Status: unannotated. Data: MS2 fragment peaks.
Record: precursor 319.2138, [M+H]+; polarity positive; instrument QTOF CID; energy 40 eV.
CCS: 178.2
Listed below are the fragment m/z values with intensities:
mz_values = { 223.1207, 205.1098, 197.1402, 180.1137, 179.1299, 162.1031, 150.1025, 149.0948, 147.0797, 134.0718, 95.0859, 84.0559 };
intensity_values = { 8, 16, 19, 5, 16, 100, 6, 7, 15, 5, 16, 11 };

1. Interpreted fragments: 197.1402 C9H17N4O+, 179.1299 C9H15N4+, 162.1031 C9H12N3+
2. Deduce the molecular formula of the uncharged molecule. C17H26N4O2
3. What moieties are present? amide, alcohol
4. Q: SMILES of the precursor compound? Cn1cnnc1C1CC(O)C(CNC(=O)C(C2CC2)C2CC2)C1
